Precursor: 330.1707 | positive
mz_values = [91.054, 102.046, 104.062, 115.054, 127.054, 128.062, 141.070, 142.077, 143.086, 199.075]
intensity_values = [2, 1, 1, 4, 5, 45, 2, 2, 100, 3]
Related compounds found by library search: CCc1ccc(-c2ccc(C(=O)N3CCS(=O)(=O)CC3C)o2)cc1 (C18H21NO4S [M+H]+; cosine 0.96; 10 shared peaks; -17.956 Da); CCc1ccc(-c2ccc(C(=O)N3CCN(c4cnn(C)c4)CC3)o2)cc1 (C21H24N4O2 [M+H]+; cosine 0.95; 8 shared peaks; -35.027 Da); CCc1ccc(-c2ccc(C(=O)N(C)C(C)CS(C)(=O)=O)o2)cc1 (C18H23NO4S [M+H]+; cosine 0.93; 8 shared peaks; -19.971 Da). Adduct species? [M+H]+. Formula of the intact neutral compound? C19H23NO4. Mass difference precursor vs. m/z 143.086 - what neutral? C8H13NO4. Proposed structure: CCc1ccc(-c2ccc(C(=O)N3CC(OC)CC3CO)o2)cc1. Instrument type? Bruker timsTOF Pro 2. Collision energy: 60 eV. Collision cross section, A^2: 183.0.
